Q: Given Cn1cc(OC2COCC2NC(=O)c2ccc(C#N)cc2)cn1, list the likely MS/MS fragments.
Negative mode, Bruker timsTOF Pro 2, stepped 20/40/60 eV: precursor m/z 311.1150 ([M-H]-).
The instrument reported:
Strong (over 30%): [97.041 / 102.036 / 213.067 / 311.115]
Medium (5 to 30%): [208.072]
